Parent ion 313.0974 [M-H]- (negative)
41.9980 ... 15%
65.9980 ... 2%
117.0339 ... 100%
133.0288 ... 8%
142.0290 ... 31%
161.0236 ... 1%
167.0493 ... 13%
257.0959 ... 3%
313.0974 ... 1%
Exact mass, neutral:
314.1055
Formulas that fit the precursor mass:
C12H15F5N2O2 (-2.2 ppm), C20H14N2O2 (-2.7 ppm), C13H19FN4S2 (+3.7 ppm); 27 CHNOPSFCl formulas within 5 ppm
What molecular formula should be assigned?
C20H14N2O2
Identify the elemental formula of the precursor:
C20H13N2O2-
For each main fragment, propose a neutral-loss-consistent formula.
142.0290 C9H4NO-; 117.0339 C8H5O-; 41.9980 CNO-
Structure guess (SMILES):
O=C(NN=Cc1cccc2ccccc12)c1cc2ccccc2o1
Which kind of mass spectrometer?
Orbitrap ID-X
Collision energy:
NCE 45
